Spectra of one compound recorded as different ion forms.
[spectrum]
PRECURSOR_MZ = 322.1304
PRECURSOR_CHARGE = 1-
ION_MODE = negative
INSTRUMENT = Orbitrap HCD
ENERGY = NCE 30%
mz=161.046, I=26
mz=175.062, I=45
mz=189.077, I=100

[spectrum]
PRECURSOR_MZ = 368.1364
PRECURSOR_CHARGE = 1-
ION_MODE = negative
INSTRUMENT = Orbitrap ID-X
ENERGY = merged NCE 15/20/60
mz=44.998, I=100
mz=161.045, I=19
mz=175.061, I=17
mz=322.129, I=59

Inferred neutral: 323.1377 from 322.1304 as [M-H]-, 323.1382 from 368.1364 as [M+HCOO]-
Which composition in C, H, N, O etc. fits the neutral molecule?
C17H17N5O2
Exercise: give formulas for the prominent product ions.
from the [M-H]- precursor, 189.077 C9H9N4O-, 175.062 C8H7N4O-, 161.046 C7H5N4O-
Identify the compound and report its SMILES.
O=C(Cn1cnc2nc3n(c2c1=O)CCC3)NCc1ccccc1
